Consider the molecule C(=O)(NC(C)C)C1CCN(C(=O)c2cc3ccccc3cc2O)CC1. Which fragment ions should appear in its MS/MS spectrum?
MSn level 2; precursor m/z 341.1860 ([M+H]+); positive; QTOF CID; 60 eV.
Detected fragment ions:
115.0546 : 999 (C9H7+)
171.0446 : 213 (C11H7O2+)
112.0760 : 130 (C6H10NO+)
84.0808 : 106 (C5H10N+)
143.0496 : 56 (C10H7O+)
94.0650 : 38 (C6H8N+)
89.0384 : 24
CCS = 185.0
